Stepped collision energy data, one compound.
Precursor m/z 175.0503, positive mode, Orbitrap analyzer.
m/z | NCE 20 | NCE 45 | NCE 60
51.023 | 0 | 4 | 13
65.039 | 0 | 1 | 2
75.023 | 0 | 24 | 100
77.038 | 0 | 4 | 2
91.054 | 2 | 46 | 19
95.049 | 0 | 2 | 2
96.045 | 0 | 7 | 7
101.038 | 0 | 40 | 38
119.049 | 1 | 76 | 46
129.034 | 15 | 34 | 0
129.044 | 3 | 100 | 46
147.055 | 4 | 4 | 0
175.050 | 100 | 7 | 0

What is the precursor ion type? [M+H]+. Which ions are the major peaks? 129.044 C8H5N2+. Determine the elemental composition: C9H6N2O2. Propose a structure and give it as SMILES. O=C(O)c1cc2ccccc2nn1. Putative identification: cinnoline-3-carboxylic acid.
